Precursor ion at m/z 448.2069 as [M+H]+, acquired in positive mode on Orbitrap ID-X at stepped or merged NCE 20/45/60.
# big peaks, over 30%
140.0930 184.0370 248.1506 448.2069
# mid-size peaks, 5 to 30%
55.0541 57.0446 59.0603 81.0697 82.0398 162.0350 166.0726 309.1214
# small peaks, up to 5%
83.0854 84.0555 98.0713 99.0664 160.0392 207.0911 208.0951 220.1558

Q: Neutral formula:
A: C21H24F3N7O
Q: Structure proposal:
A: CNc1nc(C)nc(NC2CCCC(C(=O)NCc3ccc(C#N)cc3C(F)(F)F)C2)n1
